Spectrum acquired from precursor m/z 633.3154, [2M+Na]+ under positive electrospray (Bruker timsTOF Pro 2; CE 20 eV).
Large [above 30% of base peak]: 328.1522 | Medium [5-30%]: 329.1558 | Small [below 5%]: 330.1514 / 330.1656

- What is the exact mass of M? 305.1627
- Write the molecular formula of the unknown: C17H23NO4
- The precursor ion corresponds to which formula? C34H46N2NaO8+
- Exercise: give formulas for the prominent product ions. 328.1522 C17H23NNaO4+
